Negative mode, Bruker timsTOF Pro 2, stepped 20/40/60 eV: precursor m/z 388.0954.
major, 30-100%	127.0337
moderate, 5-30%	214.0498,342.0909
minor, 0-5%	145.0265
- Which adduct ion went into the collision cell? [M+HCOO]-
- Candidate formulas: C15H16F3N3OS (+1.7 ppm), C14H27Cl2NS2 (+2.9 ppm), C9H19Cl2F4N5 (+5.3 ppm), C17H17N3O3S (-5.4 ppm); 80 CHNOPSFCl formulas within 10 ppm
- Formula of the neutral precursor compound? C15H16F3N3OS
- MS2 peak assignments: 342.0909 C15H15F3N3OS-, 127.0337 C5H7N2S-
- Top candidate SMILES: C(NC(=O)NC(C)c1ccccc1C(F)(F)F)c1csc(C)n1
